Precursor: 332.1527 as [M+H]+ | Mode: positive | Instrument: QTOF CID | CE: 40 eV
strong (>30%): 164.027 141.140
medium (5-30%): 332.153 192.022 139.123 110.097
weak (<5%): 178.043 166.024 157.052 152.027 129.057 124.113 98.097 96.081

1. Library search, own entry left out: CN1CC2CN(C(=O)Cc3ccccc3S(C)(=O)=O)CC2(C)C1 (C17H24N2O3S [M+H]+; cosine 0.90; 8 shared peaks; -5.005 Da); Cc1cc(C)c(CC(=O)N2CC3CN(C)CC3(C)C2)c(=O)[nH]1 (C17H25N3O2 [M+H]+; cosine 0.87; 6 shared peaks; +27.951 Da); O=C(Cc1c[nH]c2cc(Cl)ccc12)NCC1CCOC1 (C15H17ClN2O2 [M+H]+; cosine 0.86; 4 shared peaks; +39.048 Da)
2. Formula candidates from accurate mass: C18H22ClN3O (+0.9 ppm), C17H27Cl2NO (-4.7 ppm), C11H19ClFN9 (+5.5 ppm), C12H24ClF2N3O3 (-6.0 ppm), C14H28Cl2FNO2 (-8.1 ppm); 44 CHNOPSFCl formulas within 10 ppm
3. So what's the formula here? C18H22ClN3O
4. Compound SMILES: c12ccc(Cl)cc1c(CC(=O)N1CCCC3CN(C)CC31)c[nH]2
